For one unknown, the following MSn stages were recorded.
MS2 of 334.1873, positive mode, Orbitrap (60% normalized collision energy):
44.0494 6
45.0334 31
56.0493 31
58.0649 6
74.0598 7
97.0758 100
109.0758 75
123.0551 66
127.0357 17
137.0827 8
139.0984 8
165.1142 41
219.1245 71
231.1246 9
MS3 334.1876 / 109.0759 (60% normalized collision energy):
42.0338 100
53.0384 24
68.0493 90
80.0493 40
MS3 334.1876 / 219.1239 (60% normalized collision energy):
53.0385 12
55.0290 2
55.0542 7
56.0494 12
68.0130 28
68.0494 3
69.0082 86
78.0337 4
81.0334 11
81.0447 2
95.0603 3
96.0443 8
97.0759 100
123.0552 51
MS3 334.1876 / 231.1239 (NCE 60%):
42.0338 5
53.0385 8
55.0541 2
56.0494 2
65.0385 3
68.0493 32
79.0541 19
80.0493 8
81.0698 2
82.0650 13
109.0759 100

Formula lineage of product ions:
C16H24N5O3+, minus C10H15N3O3 gives C6H9N2+
C16H24N5O3+, minus C5H9NO2 gives C11H15N4O+
C16H24N5O3+, minus C4H9NO2 gives C12H15N4O+
State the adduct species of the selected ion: [M+H]+. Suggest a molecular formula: C16H23N5O3. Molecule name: 2-(2-(3,5-dimethyl-1H-pyrazol-1-yl)-4-ethyl-6-oxopyrimidin-1(6H)-yl)-N-(2-methoxyethyl)acetamide. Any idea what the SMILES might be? CCc1cc(=O)n(CC(=O)NCCOC)c(-n2nc(C)cc2C)n1.
